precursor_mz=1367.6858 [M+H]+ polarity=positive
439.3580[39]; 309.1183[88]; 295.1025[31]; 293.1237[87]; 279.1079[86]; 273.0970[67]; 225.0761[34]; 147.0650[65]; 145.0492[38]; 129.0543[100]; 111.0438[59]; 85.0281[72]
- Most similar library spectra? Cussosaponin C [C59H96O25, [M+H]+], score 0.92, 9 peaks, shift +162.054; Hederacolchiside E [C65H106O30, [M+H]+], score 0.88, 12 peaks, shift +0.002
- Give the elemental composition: C65H106O30
- Fragmentation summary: 309.1183 C12H21O9+; 293.1237 C12H21O8+; 279.1079 C11H19O8+; 273.0970 C12H17O7+; 147.0650 C6H11O4+; 129.0543 C6H9O3+; 111.0438 C6H7O2+; 85.0281 C4H5O2+
- In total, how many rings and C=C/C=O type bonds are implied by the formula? 13
- Superclass/class: Lipids and lipid-like molecules / Prenol lipids
- Candidate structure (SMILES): CC1OC(OC2C(CO)OC(OCC3OC(OC(=O)C45CCC(C)(C)CC4C4=CCC6C7(C)CCC(OC8OCC(O)C(O)C8OC8OC(CO)C(O)C(O)C8OC8OC(C)C(O)C(O)C8O)C(C)(C)C7CCC6(C)C4(C)CC5)C(O)C(O)C3O)C(O)C2O)C(O)C(O)C1O
- Which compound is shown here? Raddeanoside R8
- MS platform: Orbitrap ID-X
- Which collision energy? 20% (normalized)
